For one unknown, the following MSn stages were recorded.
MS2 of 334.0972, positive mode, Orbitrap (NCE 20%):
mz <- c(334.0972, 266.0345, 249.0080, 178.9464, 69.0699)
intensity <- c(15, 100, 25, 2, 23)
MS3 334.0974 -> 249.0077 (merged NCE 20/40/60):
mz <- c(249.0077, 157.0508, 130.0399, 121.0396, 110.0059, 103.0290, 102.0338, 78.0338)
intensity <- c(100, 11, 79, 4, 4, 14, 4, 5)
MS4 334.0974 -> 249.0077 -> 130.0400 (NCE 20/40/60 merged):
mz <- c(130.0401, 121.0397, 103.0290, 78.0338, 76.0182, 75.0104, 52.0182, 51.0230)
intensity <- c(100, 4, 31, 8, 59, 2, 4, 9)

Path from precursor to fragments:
C14H16N5O3S+ -(C5H11N)-> C9H5N4O3S+
{"adduct": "[M+H]+", "formula": "C14H15N5O3S", "smiles": "CC1(NC(=O)c2ccc3c(c2)S(=O)(=O)Nc2ncnn2-3)CCC1"}
